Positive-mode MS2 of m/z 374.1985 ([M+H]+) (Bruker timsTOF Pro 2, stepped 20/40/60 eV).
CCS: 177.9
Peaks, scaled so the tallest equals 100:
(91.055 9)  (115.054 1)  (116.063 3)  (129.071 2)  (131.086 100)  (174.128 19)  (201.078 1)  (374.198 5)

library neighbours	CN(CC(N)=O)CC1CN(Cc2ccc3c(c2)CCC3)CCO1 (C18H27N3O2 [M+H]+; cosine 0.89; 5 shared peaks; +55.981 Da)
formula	C22H23N5O
fragments	174.128 C12H16N+; 131.086 C10H11+; 91.055 C7H7+
diagnostic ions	91.055 = benzyl/tropylium
smiles	c12nnc(CN(C)C3CCCc4ccccc43)n1c1ccccc1c(=O)n2C
